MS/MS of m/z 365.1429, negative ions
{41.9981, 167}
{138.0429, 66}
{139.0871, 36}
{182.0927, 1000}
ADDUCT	[M-H]-
CANDIDATE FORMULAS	C17H20F2N4O3 (-0.5 ppm), C12H26N6O3S2 (-1.7 ppm), C21H28Cl2O (-4.2 ppm); 44 CHNOPSFCl formulas within 5 ppm
FORMULA	C17H20F2N4O3
PRECURSOR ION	C17H19F2N4O3-
FRAGMENTS	182.0927 C8H12N3O2-; 139.0871 C7H11N2O-; 138.0429 C6H6N2O2-; 41.9981 CNO-
DIAGNOSTIC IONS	41.9981 = cyanate
SMILES	CC(NC(=O)N1CCC2(CC1)NC(=O)N(C)C2=O)c1cccc(F)c1F
INSTRUMENT	Orbitrap ID-X
COLLISION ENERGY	stepped or merged NCE 15/20/60
